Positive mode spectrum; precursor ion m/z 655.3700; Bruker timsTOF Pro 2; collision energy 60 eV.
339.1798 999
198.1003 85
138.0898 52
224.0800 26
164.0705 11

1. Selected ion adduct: [2M+Na]+
2. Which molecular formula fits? C17H24N4O2
3. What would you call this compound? 3-[2-(1-hydroxycyclobutyl)ethyl]-1-[2-(1-methyl-1H-indazol-3-yl)ethyl]urea
4. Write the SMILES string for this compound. Cn1nc(CCNC(=O)NCCC2(O)CCC2)c2ccccc21
